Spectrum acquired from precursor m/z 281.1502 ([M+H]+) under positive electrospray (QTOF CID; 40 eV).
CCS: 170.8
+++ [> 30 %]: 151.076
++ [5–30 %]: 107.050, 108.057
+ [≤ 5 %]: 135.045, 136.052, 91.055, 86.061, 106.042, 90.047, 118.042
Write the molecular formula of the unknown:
C14H20N2O4
Which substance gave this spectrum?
N-[(3,4-dimethoxyphenyl)methyl]-4-hydroxypyrrolidine-2-carboxamide
Molecular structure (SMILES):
COc1ccc(CNC(=O)C2CC(O)CN2)cc1OC
